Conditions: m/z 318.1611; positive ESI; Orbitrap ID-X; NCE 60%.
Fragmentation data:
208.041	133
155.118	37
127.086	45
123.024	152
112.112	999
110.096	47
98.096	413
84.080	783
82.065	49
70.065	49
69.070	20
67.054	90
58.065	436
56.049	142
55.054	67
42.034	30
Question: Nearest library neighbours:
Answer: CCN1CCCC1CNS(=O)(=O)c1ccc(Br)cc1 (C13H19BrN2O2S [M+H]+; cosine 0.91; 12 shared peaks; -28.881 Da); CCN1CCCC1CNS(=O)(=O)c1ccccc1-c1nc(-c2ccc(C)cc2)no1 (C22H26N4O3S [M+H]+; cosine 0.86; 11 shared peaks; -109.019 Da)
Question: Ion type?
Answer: [M+H]+
Question: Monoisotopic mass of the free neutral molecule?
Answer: 317.1540
Question: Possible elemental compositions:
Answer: C17H20FN3O2 (-0.4 ppm), C12H20F5N3O (+3.7 ppm), C10H17F2N9O (+4.4 ppm); 15 CHNOPSFCl formulas within 5 ppm
Question: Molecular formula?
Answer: C17H20FN3O2
Question: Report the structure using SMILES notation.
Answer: CCN1CCCC1CNC(=O)c1cc(-c2ccccc2F)on1
